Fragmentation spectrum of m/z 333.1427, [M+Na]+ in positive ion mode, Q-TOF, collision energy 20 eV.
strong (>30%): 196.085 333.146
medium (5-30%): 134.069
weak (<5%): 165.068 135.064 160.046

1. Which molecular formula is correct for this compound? C16H18N6O
2. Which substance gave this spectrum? 3-(1,5-dimethyl-1H-pyrazol-3-yl)-1-[(5-phenyl-1H-imidazol-2-yl)methyl]urea
3. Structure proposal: Cc1cc(NC(=O)NCc2ncc(-c3ccccc3)[nH]2)nn1C
